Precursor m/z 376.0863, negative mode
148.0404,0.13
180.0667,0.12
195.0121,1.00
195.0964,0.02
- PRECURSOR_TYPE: [M-H]-
- Possible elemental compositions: C18H19NO6S (+0.7 ppm), C9H18F6N3O4P (-0.9 ppm), C21H16ClN3O2 (+1.3 ppm), C15H20FNO7S (-2.3 ppm); 127 CHNOPSFCl formulas within 10 ppm
- Which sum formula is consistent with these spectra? C18H19NO6S
- What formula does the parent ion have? C18H18NO6S-
- SMILES: CCS(=O)(=O)c1ccccc1C(=O)Nc1cccc(OCC(=O)OC)c1
- Instrument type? Bruker timsTOF Pro 2
- Collision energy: 20 eV
- CCS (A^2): 187.0
